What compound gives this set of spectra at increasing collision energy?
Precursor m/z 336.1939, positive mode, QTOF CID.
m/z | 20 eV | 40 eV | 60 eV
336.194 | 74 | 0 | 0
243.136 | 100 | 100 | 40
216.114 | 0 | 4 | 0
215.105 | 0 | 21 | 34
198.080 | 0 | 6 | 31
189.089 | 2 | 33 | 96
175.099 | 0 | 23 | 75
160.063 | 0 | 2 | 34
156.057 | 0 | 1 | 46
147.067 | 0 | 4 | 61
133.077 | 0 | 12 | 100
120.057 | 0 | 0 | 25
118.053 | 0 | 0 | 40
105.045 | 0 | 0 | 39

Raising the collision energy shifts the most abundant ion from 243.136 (C12H15N6+) to 133.077 (C8H9N2+).
{"adduct": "[M+H]+", "fragments": "243.136 C12H15N6+; 215.105 C10H11N6+; 198.080 C10H8N5+; 189.089 C8H9N6+; 175.099 C9H11N4+; 160.063 C7H6N5+; 156.057 C9H6N3+; 147.067 C7H7N4+", "formula": "C18H21N7", "smiles": "Nc1nc(N2CCCC(Nc3ccccc3)C2)cc(-n2cccn2)n1"}
